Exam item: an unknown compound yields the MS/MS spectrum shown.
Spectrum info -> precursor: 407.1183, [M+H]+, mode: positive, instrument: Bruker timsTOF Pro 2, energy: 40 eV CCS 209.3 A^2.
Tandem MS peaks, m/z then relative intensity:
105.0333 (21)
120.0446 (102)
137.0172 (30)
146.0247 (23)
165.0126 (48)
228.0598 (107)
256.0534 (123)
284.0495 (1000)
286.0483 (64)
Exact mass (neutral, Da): 406.1100
The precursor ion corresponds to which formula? C21H19N4O3S+
For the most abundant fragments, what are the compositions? 284.0495 C14H10N3O2S+; 256.0534 C13H10N3OS+; 228.0598 C12H10N3S+; 165.0126 C7H5N2OS+; 120.0446 C7H6NO+
Assignment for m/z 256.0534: C13H10N3OS+
State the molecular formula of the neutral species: C21H18N4O3S
Tentative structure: N(Cc1cc(=O)n2ccsc2n1)c1ccc(C(=O)Nc2ccc(OC)cc2)cc1
